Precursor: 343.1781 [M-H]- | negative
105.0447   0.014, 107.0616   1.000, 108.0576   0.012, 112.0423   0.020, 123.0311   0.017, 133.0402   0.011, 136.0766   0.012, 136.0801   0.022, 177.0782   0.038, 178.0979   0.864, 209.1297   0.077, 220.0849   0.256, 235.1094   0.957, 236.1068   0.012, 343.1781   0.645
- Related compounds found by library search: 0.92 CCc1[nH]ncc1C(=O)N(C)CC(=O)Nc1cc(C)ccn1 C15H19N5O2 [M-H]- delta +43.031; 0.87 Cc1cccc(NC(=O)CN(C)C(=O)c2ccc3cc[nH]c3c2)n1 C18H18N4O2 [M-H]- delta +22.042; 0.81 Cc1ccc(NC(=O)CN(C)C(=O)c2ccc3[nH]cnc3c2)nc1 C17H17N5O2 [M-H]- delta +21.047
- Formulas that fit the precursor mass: C11H30ClN6O2P (-0.8 ppm), C17H32Cl2F2 (+1.3 ppm), C18H24N4O3 (+1.6 ppm), C15H25FN4O4 (-1.8 ppm), C17H29ClN2O3 (-3.8 ppm); 43 CHNOPSFCl formulas within 10 ppm
- Molecular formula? C18H24N4O3
- Identify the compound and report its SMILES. Cc1ccnc(NC(=O)CN(C)C(=O)C2CC(=O)N(CC3CC3)C2)c1
- MS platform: Bruker timsTOF Pro 2
- Which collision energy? stepped 20/40/60 eV
- CCS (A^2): 185.6
